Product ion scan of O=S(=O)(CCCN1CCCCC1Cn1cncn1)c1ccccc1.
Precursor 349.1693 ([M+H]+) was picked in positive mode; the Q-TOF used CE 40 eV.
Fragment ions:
strong (>30%): 183.0481 [C9H11O2S+] 141.0009 [C6H5O2S+] 280.1371 [C15H22NO2S+]
medium (5-30%): 77.0387 [C6H5+] 138.1282 [C9H16N+] 125.0059 [C6H5OS+] 226.0904 [C11H16NO2S+] 185.0454
weak (<5%): 110.0966 [C7H12N+] 96.0812 [C6H10N+] 282.1359 212.0741 [C10H14NO2S+]
